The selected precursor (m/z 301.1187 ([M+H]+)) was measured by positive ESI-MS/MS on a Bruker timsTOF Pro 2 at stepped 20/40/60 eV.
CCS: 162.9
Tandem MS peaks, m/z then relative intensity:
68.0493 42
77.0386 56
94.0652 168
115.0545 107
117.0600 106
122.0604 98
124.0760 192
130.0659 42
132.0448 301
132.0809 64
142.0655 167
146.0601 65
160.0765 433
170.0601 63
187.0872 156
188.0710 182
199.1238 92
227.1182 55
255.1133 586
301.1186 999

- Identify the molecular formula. C16H16N2O4
- Assigned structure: Cc1nc(C2CC2)oc1C(=O)Nc1cccc(CC(=O)O)c1
